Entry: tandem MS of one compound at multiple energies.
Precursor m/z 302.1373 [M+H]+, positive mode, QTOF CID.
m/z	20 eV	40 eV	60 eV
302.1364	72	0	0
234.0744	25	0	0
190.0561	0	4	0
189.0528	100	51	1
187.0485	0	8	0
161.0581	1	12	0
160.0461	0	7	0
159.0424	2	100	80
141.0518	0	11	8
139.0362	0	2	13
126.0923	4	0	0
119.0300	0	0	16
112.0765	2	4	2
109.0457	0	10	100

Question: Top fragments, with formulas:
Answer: 234.0744 C10H11F3NO2+, 189.0528 C9H8F3O+, 161.0581 C8H8F3+, 159.0424 C8H6F3+
Question: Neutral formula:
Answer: C15H18F3NO2
Question: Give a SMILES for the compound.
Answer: Cc1cc(C(F)(F)F)ccc1OCC(=O)NCC1CCC1
